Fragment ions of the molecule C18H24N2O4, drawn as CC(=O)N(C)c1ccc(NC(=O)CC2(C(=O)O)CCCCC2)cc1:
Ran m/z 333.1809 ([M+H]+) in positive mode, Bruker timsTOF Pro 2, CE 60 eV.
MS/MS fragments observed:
peak	ProductMz	rel_int
1	207.112	13
2	133.052	11
3	121.077	100
